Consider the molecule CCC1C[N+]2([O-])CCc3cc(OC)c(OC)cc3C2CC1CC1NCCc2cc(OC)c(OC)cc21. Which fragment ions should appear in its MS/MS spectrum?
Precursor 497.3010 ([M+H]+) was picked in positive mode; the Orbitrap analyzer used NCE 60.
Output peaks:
+++ [> 30 %] at m/z 190.086 [C11H12NO2+],192.102 [C11H14NO2+],272.165 [C17H22NO2+].
++ [5–30 %] at m/z 165.091 [C10H13O2+],181.086,205.110 [C12H15NO2+],242.118 [C15H16NO2+],243.126 [C15H17NO2+].
